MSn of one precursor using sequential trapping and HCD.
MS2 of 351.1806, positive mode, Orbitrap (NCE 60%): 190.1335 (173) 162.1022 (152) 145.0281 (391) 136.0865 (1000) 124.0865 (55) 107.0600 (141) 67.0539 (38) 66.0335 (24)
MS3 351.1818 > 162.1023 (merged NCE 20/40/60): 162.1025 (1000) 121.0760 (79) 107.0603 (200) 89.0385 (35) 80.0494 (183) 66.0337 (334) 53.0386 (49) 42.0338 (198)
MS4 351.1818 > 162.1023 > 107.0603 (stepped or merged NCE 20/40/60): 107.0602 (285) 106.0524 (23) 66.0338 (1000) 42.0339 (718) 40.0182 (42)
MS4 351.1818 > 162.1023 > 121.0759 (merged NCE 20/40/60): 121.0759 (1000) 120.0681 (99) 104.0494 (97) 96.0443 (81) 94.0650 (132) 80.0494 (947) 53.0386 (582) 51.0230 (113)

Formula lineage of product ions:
C20H23N4O2+ -(C11H11NO2)-> C9H12N3+ -(C3H5N)-> C6H7N2+
C20H23N4O2+ -(C11H11NO2)-> C9H12N3+ -(C2H3N)-> C7H9N2+
1. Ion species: [M+H]+
2. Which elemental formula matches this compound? C20H22N4O2
3. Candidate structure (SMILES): Cc1cc(N2CCC(NC(=O)c3cc4ccccc4o3)CC2)nc(C)n1
